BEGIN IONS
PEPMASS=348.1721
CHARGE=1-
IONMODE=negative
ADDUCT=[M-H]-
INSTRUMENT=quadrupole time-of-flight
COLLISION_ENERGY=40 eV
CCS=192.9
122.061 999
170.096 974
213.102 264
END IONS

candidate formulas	C12H25FN7O2P (+0.7 ppm), C21H23N3O2 (+1.0 ppm), C10H23N9O5 (-8.1 ppm); 39 CHNOPSFCl formulas within 10 ppm
formula	C21H23N3O2
rdbe	12
smiles	Cc1cc(C)c(CNC(=O)c2cc(C(C)C)nc3ccccc23)c(=O)[nH]1
